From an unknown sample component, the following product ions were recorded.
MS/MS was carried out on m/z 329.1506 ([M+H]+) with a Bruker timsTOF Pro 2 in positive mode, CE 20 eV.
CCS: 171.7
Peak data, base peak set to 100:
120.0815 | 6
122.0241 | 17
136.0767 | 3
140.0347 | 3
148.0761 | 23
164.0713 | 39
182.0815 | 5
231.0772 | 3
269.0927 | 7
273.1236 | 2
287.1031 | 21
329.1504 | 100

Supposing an [M+H]+ ion, M works out to 329.1506 - 1.0073 = 328.1433 Da.
Even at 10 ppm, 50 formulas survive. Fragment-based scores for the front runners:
C11H20N8O2S +1.0 ppm, 97%
C18H20N2O4 +3.1 ppm, 100%
C13H21ClN6O2 +5.7 ppm, 100%
C12H21N6O3P +6.2 ppm, 98%
C11H17FN8O3 +7.8 ppm, 100%
Tie-break: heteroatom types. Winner C18H20N2O4 (+3.1 ppm, RDBE 10); runner-up C13H21ClN6O2 needs more element kinds.
Fragment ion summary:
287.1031 C15H15N2O4+, loss of propene (C3H6)
269.0927 C15H13N2O3+, loss of C3H8O
164.0713 C9H10NO2+, loss of C9H11NO2
148.0761 C9H10NO+, loss of C9H11NO3
136.0767 C8H10NO+, loss of C10H11NO3
122.0241 C6H4NO2+, loss of C12H17NO2
120.0815 C8H10N+, loss of C10H11NO4
Fragmentation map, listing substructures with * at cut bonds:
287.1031 *n1ccc(C(=O)Nc2ccccc2OC2COC2)cc1=O
269.0927 *Oc1ccccc1NC(=O)c1ccn(C(C)C)c(=O)c1
136.0767 *c1ccn(C(C)C)c(=O)c1
122.0241 *C(=O)c1ccn(*)c(=O)c1
Assigned: N-[2-(oxetan-3-yloxy)phenyl]-2-oxo-1-(propan-2-yl)-1,2-dihydropyridine-4-carboxamide / C18H20N2O4 / O1CC(Oc2ccccc2NC(=O)c2ccn(C(C)C)c(=O)c2)C1
